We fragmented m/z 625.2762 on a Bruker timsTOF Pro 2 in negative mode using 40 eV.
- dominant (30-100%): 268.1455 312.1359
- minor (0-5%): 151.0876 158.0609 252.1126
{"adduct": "[2M-H]-", "formula": "C17H19N3O3", "precursor_ion": "C34H37N6O6-", "smiles": "Cc1nn(C)c(C)c1C(=O)N1CC(CC(=O)O)c2ccccc21"}
